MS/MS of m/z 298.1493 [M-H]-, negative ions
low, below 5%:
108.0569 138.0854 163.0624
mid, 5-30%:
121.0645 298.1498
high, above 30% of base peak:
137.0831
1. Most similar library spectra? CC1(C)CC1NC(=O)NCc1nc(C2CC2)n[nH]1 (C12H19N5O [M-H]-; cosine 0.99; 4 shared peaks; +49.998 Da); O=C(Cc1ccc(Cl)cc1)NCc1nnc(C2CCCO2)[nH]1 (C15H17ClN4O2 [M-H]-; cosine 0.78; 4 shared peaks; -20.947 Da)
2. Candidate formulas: C8H25N7OS2 (+1.3 ppm), C13H19F2N5O (+2.7 ppm), C15H25NO3S (+3.5 ppm), C9H26N5O2PS (+7.0 ppm); 19 CHNOPSFCl formulas within 10 ppm
3. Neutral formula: C13H19F2N5O
4. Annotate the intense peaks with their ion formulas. 137.0831 C6H9N4-
5. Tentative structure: O=C(NCc1nc(C2CC2)n[nH]1)NC1CCC(F)(F)CC1
6. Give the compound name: 3-[(3-cyclopropyl-1H-1,2,4-triazol-5-yl)methyl]-1-(4,4-difluorocyclohexyl)urea
7. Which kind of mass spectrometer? Bruker timsTOF Pro 2
8. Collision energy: stepped 20/40/60 eV
9. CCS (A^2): 169.3
